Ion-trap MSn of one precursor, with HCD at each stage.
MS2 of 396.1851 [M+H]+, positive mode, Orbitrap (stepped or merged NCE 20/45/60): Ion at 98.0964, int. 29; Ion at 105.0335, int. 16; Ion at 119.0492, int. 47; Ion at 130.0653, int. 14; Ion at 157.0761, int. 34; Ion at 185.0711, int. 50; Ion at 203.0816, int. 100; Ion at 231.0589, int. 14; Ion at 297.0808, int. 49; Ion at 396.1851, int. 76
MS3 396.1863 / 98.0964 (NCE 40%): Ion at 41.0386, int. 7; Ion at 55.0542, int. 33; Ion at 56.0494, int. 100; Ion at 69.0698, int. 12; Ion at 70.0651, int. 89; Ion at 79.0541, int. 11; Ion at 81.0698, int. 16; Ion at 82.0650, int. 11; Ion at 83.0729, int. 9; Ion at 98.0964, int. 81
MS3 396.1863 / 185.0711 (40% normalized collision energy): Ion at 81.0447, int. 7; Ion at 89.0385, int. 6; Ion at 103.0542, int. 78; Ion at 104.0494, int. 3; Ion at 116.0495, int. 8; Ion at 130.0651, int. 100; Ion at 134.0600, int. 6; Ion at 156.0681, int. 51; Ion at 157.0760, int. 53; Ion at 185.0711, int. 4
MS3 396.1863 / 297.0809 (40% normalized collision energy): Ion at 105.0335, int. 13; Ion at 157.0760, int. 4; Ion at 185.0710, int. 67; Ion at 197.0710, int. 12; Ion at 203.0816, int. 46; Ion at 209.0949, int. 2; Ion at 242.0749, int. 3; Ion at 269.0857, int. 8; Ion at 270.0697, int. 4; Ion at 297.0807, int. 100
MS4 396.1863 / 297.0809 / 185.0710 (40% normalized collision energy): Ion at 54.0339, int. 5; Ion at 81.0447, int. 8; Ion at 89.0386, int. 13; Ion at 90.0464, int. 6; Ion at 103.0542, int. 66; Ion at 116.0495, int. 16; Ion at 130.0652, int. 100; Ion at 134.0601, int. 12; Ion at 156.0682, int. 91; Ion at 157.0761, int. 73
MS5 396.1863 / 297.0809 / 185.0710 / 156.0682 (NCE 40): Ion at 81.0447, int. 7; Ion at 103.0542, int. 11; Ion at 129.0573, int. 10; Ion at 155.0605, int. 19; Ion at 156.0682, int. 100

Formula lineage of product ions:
C21H26N5OS+, minus C15H14N4OS gives C6H12N+
C21H26N5OS+, minus C10H17N3S gives C11H9N2O+
C21H26N5OS+, minus C6H13N gives C15H13N4OS+, minus C4H4N2S gives C11H9N2O+, minus CHO gives C10H8N2+
Question: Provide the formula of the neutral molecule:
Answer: C21H25N5OS
Question: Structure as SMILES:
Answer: CC1CCCN(Cc2csc(NC(=O)c3cccc(Cn4ccnc4)c3)n2)C1
